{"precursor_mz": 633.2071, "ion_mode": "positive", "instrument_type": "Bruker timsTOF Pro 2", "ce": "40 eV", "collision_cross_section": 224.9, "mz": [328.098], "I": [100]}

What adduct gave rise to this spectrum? [2M+Na]+
What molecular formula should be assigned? C16H19NO3S
Peak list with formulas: 328.098 C16H19NNaO3S+
